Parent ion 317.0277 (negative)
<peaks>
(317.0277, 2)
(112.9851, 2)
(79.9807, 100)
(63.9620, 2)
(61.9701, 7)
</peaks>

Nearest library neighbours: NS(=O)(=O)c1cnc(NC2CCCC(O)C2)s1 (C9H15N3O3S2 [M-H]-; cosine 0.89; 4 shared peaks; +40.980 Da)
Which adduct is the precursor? [M-H]-
neutral_monoisotopic_mass: 318.0354
Formula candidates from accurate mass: C11H12ClFN4O2S (-1.2 ppm), C11H14N2O5S2 (+1.8 ppm), C9H11N4O7P (-4.9 ppm); 47 CHNOPSFCl formulas within 5 ppm
Elemental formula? C11H12ClFN4O2S
Annotated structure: NS(=O)(=O)CCc1cn(Cc2ccc(F)c(Cl)c2)nn1
Substance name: 2-{1-[(3-chloro-4-fluorophenyl)methyl]-1H-1,2,3-triazol-4-yl}ethane-1-sulfonamide
MS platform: Orbitrap ID-X
Energy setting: 20% (normalized)
